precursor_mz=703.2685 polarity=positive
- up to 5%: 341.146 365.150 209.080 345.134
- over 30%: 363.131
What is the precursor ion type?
[2M+Na]+
Top-ranked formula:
C17H19F3N2O2
Formula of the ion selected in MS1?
C34H38F6N4NaO4+
Instrument:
Bruker timsTOF Pro 2
Which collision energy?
stepped 20/40/60 eV
CCS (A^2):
256.6
